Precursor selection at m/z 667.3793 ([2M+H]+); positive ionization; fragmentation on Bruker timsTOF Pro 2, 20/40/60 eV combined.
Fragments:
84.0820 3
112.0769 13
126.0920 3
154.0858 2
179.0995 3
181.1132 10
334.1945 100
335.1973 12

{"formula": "C18H24FN3O2", "smiles": "C1CN(C(C)=O)CCC1C(=O)N1CCN(c2ccccc2F)CC1", "name": "1-{4-[4-(2-fluorophenyl)piperazine-1-carbonyl]piperidin-1-yl}ethan-1-one"}
